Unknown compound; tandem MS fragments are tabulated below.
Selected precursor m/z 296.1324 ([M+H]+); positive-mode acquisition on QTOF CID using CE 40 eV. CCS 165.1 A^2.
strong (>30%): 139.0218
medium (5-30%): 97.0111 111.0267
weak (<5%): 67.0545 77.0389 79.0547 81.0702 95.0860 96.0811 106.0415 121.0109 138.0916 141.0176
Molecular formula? C15H21NO3S. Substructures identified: carboxylic acid, amide, piperidine, thiophene. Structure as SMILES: CCc1ccsc1C(=O)N1CCCC(CCC(=O)O)C1.
